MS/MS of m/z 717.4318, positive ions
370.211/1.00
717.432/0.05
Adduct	[2M+Na]+
Formula	C19H29N3O3
Precursor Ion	C38H58N6NaO6+
Fragments	370.211 C19H29N3NaO3+
Instrument	Bruker timsTOF Pro 2
Collision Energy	20/40/60 eV combined
Ccs	265.8
